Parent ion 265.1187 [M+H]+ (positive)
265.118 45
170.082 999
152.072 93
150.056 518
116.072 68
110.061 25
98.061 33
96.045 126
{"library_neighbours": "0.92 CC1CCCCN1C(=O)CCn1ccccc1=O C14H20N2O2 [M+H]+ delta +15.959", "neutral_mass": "264.1110", "formula": "C13H16N2O4", "fragments": "170.082 C8H12NO3+, 150.056 C8H8NO2+, 96.045 C5H6NO+", "smiles": "O=C(O)C1CCN(C(=O)CCn2ccccc2=O)C1", "instrument": "Bruker timsTOF Pro 2", "collision_energy": "20 eV", "ccs": "157.6"}
